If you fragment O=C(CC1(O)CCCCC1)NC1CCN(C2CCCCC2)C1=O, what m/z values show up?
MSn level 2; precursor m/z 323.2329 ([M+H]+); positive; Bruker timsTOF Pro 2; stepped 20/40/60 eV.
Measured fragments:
M/Z: 83.086; 84.045; 95.086; 101.072; 112.113; 123.081; 166.123; 167.131; 183.150; 287.213; 305.223; 323.234
Abund: 2; 4; 15; 3; 30; 9; 3; 3; 92; 12; 100; 9
annotation: C6H11+; C4H6NO+; C7H11+; C4H9N2O+; C7H14N+; C8H11O+; C10H16NO+; C10H17NO+; C10H19N2O+; C18H27N2O+; C18H29N2O2+; C18H31N2O3+
